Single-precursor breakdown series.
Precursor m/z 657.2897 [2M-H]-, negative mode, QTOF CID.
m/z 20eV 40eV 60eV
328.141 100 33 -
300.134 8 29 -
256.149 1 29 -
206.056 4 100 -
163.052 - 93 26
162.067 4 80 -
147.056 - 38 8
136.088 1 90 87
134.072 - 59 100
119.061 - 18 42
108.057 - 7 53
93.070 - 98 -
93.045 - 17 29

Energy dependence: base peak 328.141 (C16H18N5O3-) at low CE -> 134.072 (C7H8N3-) at high CE.
- Formula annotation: C16H19N5O3
- Compound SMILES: C#CCCC1(CCC(=O)NC2CCCn3nc(C(=O)O)cc32)N=N1
